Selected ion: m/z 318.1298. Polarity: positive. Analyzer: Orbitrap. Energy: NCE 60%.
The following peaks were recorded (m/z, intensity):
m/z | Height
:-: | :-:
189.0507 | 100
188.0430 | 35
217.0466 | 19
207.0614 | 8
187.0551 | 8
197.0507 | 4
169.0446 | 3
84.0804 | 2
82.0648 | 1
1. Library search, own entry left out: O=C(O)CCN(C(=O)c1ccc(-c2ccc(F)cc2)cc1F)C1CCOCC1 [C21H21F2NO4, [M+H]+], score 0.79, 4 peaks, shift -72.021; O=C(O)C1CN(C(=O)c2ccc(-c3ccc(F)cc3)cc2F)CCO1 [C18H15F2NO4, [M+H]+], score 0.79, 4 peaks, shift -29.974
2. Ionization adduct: [M+H]+
3. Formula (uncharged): C18H17F2NO2
4. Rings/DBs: 10
5. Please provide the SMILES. C1CC(O)CN(C(=O)c2cccc(-c3c(F)cccc3F)c2)C1
